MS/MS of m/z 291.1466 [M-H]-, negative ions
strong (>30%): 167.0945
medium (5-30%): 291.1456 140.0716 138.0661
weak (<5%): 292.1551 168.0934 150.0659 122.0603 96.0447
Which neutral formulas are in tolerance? C14H20N4O3 (+1.1 ppm), C12H22F2N4S (+1.9 ppm), C8H21N8O2P (+4.7 ppm), C12H17FN8 (-7.3 ppm), C12H19F3N4O (+9.5 ppm); 14 CHNOPSFCl formulas within 10 ppm. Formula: C14H20N4O3. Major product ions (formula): 167.0945 C7H11N4O-, 150.0659 C7H8N3O-, 140.0716 C7H10NO2-, 138.0661 C6H8N3O-, 96.0447 C5H6NO-. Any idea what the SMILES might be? O=C(C1CC2CCC1O2)N1CCC(c2n[nH]c(=O)[nH]2)CC1. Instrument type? Bruker timsTOF Pro 2. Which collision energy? 40 eV. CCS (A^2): 177.8.
